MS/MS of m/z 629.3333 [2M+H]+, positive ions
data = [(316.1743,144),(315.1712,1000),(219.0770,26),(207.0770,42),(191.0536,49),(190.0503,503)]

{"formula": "C18H22N2O3", "smiles": "O=C1NCCOc2ccc(C(=O)N3CCC3C3CCCC3)cc21", "instrument": "Bruker timsTOF Pro 2", "collision_energy": "40 eV", "ccs": "245.5"}
